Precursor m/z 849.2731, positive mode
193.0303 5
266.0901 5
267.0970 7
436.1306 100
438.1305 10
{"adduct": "[2M+Na]+", "neutral_mass": "413.1409", "formula": "C21H23N3O4S", "fragments": "266.0901 C13H13N3NaO2+", "smiles": "o1nc(-c2ccnc(OC)c2)nc1C1(S(=O)(=O)c2cc(C)ccc2C)CCCC1", "name": "4-{5-[1-(2,5-dimethylbenzenesulfonyl)cyclopentyl]-1,2,4-oxadiazol-3-yl}-2-methoxypyridine", "instrument": "Bruker timsTOF Pro 2", "collision_energy": "40 eV", "ccs": "275.6"}
